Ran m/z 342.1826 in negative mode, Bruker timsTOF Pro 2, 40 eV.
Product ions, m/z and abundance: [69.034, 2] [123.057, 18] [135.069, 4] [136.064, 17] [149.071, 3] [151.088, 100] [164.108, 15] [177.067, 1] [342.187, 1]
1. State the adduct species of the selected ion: [M-H]-
2. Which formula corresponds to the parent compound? C19H25N3O3
3. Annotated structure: CCc1n[nH]c(=O)c(C(=O)Nc2cccc(COC(C)C)c2)c1CC
